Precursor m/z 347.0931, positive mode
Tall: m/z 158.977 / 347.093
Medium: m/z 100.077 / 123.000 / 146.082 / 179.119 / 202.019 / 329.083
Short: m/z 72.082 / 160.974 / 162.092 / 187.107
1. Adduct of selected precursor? [M+H]+
2. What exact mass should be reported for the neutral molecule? 346.0851
3. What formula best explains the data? C15H20Cl2N2O3
4. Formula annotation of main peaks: 329.083 C15H19Cl2N2O2+, 202.019 C9H10Cl2N+, 158.977 C7H5Cl2+, 123.000 C7H4Cl+, 100.077 C5H10NO+
5. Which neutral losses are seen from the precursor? H2O (water) to 329.083
6. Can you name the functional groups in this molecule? amide; alcohol; tertiary amine; benzene ring; morpholine; aryl chloride
7. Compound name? N-[(3,4-dichlorophenyl)methyl]-N-(2-hydroxyethyl)-4-methylmorpholine-2-carboxamide
8. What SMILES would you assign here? CN1CCOC(C(=O)N(CCO)Cc2ccc(Cl)c(Cl)c2)C1
9. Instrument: Bruker timsTOF Pro 2
10. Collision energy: stepped 20/40/60 eV
11. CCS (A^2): 184.2
